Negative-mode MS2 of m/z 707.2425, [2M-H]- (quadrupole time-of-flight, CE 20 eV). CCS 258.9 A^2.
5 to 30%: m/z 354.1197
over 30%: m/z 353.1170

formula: C19H19ClN4O
fragments: 353.1170 C19H18ClN4O-
